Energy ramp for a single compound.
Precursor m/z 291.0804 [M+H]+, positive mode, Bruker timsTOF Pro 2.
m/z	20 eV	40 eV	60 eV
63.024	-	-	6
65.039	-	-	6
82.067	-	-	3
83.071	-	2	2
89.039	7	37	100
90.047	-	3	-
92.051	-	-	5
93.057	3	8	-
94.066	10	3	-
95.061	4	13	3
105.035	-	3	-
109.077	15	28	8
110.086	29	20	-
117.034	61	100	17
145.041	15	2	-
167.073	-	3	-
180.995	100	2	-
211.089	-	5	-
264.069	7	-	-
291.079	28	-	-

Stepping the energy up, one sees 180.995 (C8H5O3S+) lose its lead to 89.039 (C7H5+).
Empirical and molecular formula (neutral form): C14H14N2O3S
Which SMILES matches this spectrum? O=S(=O)(NC1(C#N)CC1(C)C)c1cccc2ccoc12
